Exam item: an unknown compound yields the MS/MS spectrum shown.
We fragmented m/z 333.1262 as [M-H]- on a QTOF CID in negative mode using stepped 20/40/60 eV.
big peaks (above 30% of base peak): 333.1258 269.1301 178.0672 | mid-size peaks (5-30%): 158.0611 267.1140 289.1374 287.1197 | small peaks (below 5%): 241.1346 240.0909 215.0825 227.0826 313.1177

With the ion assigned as [M-H]-, the free molecule has mass 333.1262 + 1.0073 = 334.1335.
Elemental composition C17H19FN2O4 (+1.8 ppm, RDBE 9), picked from 64 formulas within 10 ppm.
How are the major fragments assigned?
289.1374 C16H18FN2O2-, loss of carbon dioxide (CO2)
287.1197 C16H16FN2O2-, loss of formic acid (or H2O + CO) (CH2O2)
269.1301 C16H17N2O2-, loss of CHFO2
267.1140 C16H15N2O2-, loss of CH3FO2
241.1346 C15H17N2O-, loss of C2HFO3
178.0672 C10H9FNO-, loss of C7H9NO3
158.0611 C10H8NO-, loss of C7H10FNO3
Suggested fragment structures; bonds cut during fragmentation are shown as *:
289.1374 *C1CCCCN1C(=O)c1cc(N2CCCC2=O)ccc1F
287.1197 *C1CCCCN1C(=O)c1cc(N2CCCC2=O)ccc1F
269.1301 *c1ccc(N2CCCC2=O)cc1C(=O)N1CCCCC1*
267.1140 *c1ccc(N2CCCC2=O)cc1C(=O)N1CCCCC1*
Structure: O=C(O)C1CCCCN1C(=O)c1cc(N2CCCC2=O)ccc1F (C17H19FN2O4).
